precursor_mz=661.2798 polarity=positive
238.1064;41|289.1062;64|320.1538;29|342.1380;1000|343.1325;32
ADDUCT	[2M+Na]+
FORMULA	C15H21N5OS
SMILES	Cc1nc(C)c(C(=O)N2CCN(C)C(c3nccn3C)C2)s1
INSTRUMENT	Bruker timsTOF Pro 2
COLLISION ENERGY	40 eV
CCS	250.6
